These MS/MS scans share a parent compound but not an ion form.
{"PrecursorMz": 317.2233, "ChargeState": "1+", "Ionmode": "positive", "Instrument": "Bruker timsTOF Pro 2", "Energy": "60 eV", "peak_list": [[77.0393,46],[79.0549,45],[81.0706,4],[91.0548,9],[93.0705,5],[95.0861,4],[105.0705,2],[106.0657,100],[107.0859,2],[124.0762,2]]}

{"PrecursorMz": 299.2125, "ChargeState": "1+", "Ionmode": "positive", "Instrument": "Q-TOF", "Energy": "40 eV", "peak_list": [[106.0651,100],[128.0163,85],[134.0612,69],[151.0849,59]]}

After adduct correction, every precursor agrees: 316.2160 from 317.2233 as [M+H]+; 316.2158 from 299.2125 as [M+H-H2O]+.
Formula: C19H28N2O2
Fragments: from the [M+H-H2O]+ precursor, 151.0849 C8H11N2O+, 134.0612 C8H8NO+, 106.0651 C7H8N+
Smiles: Cc1ccc(C(=O)N2CCCC2C2CC(C)CCC2O)nc1C
Name: 2-[1-(5,6-dimethylpyridine-2-carbonyl)pyrrolidin-2-yl]-4-methylcyclohexan-1-ol
